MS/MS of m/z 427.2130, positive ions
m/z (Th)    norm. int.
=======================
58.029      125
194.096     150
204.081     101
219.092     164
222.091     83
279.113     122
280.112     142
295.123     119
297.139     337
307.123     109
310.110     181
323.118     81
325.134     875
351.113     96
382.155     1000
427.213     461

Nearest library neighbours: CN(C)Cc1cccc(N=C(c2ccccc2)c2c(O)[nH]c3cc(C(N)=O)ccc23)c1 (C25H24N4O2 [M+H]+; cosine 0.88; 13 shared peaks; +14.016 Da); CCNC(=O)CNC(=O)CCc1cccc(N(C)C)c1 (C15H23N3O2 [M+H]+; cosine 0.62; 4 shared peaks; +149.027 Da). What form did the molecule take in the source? [M+H]+. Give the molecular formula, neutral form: C26H26N4O2. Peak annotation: 382.155 C24H20N3O2+, 325.134 C22H17N2O+, 310.110 C21H14N2O+, 297.139 C21H17N2+, 295.123 C21H15N2+, 219.092 C15H11N2+, 194.096 C14H12N+, 58.029 C2H4NO+. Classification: Indolecarboxylic acids and derivatives. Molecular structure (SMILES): CNC(=O)c1ccc2c(C(=Nc3cccc(CN(C)C)c3)c3ccccc3)c(O)[nH]c2c1. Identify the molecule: MEK inhibitor. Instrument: Orbitrap ID-X, MSn scans merged into one pseudo-MS2. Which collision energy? NCE 20/30/40/60 merged.
